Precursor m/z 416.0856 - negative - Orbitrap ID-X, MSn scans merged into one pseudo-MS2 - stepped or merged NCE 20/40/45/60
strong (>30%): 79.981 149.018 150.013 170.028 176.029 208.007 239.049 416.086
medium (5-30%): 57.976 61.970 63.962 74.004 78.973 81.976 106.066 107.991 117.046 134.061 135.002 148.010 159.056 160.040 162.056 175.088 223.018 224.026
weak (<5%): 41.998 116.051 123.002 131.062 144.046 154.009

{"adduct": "[M-H]-", "neutral_mass": "417.0929", "precursor_ion": "C18H18N5O3S2-", "fragments": "239.049 C10H11N2O3S-, 208.007 C9H6NO3S-, 176.029 C8H6N3S-, 170.028 C7H8NO2S-, 150.013 C6H4N3S-, 149.018 C7H5N2S-, 134.061 C8H8NO-, 79.981 H2NO2S-", "formula": "C18H19N5O3S2", "rdbe": "12", "groups": "amide, sulfonamide, benzene ring, piperazine, thiophene, pyrimidine", "smiles": "Cc1ccc(S(N)(=O)=O)cc1C(=O)N1CCN(c2ncnc3sccc23)CC1"}
